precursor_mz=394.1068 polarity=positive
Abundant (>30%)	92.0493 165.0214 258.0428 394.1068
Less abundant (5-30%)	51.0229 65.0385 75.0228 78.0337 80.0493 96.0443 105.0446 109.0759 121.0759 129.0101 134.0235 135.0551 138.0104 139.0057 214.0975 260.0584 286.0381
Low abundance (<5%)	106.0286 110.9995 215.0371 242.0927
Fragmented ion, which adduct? [M+H]+. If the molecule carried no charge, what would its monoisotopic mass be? 393.0993. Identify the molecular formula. C20H16ClN5O2. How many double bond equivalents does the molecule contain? 15. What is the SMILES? O=C(NCc1cccnc1)c1cccn1Cc1noc(-c2ccc(Cl)cc2)n1. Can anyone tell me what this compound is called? 1-{[5-(4-CHLOROPHENYL)-1,2,4-OXADIAZOL-3-YL]METHYL}-N-[(PYRIDIN-3-YL)METHYL]-1H-PYRROLE-2-CARBOXAMIDE. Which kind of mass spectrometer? Orbitrap ID-X, MSn scans merged into one pseudo-MS2. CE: stepped or merged NCE 20/30/40/60.
